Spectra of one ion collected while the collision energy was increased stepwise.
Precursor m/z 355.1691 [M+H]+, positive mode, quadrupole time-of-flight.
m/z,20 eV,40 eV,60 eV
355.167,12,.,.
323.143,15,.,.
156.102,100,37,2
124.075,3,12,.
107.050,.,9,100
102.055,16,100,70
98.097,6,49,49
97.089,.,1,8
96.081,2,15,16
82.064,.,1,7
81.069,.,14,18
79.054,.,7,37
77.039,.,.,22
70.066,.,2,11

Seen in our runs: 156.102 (C8H14NO2+) tops the low-energy scan, 107.050 (C7H7O+) tops the high-energy scan.
- MS2 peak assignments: 323.143 C16H23N2O3S+, 156.102 C8H14NO2+, 124.075 C7H10NO+, 107.050 C7H7O+, 98.097 C6H12N+, 96.081 C6H10N+, 81.069 C6H9+, 79.054 C6H7+
- Neutral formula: C17H26N2O4S
- Elucidated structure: N1(C(=O)NCc2ccc(S(=O)(=O)CC)cc2)CCCC(OC)CC1
- Name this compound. N-{[4-(ethanesulfonyl)phenyl]methyl}-4-methoxyazepane-1-carboxamide
